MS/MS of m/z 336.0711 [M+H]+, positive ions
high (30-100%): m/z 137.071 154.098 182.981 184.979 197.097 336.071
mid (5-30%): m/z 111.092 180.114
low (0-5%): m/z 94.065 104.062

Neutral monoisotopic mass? 335.0633
Formula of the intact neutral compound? C15H18BrN3O
PRECURSOR_FORMULA: C15H19BrN3O+
What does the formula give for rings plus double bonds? 8
What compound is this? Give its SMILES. CC(NC(=O)N1CCC(C#N)CC1)c1ccc(Br)cc1
Instrument: Bruker timsTOF Pro 2
Which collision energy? 20 eV
CCS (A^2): 173.8
